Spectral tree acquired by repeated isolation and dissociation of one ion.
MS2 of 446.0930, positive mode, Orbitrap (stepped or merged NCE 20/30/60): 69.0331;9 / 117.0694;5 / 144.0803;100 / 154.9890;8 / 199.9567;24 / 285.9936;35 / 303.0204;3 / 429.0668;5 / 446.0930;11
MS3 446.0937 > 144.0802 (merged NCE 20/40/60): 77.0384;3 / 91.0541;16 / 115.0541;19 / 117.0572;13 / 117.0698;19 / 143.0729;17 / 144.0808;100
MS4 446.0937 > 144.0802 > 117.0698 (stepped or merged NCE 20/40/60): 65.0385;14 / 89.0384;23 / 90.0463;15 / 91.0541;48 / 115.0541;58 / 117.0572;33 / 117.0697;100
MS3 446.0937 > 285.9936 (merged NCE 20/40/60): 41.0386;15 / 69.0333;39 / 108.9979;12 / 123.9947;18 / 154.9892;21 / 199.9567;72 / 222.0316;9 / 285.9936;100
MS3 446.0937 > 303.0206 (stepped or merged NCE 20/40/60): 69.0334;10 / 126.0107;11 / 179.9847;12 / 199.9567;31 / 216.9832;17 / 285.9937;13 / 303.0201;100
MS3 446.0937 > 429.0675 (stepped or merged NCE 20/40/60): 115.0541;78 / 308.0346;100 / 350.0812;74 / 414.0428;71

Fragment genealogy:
C21H21ClN3O4S+ -(C11H11ClN2O4S)-> C10H10N+ -(CHN)-> C9H9+
C21H21ClN3O4S+ -(C10H12N2)-> C11H9ClNO4S+
C21H21ClN3O4S+ -(H3N)-> C21H18ClN2O4S+
1. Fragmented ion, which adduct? [M+H]+
2. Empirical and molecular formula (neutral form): C21H20ClN3O4S
3. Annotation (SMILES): N1(c2ccc(C(=O)NCCc3c[nH]c4ccccc34)c(Cl)c2)C(=O)C(C)CS1(=O)=O
